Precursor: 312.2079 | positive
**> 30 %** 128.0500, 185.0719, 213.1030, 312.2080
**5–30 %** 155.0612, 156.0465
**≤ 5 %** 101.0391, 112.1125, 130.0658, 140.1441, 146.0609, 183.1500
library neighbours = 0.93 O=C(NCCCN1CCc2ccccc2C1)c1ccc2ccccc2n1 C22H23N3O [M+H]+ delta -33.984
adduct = [M+H]+
formula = C19H25N3O
fragments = 213.1030 C13H13N2O+; 185.0719 C11H9N2O+; 128.0500 C9H6N+
groups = amide; tertiary amine; benzene ring; pyridine; piperidine
smiles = CC1CCN(CCCNC(=O)c2nccc3ccccc23)CC1
instrument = Bruker timsTOF Pro 2
collision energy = 20/40/60 eV combined
ccs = 174.8
